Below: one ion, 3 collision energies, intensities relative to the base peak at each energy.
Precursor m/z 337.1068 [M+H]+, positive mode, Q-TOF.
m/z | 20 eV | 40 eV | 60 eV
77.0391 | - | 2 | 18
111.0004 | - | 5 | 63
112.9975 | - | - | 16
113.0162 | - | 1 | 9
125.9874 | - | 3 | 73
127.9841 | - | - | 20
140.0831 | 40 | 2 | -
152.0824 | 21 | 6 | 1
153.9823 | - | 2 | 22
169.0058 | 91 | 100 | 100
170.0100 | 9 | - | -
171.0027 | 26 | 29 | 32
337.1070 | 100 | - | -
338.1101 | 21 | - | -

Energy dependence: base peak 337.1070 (C15H18ClN4O3+) at low CE -> 169.0058 (C8H6ClO2+) at high CE.
Label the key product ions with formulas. 169.0058 C8H6ClO2+; 152.0824 C7H10N3O+; 140.0831 C6H10N3O+; 111.0004 C6H4Cl+; 77.0391 C6H5+
Which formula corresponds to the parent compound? C15H17ClN4O3
Structure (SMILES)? COc1cc(Cl)ccc1C(=O)NCC1CCOC1c1ncn[nH]1
Annotated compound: 4-chloro-2-methoxy-N-{[(2S,3S)-2-(1H-1,2,4-triazol-5-yl)oxolan-3-yl]methyl}benzamide
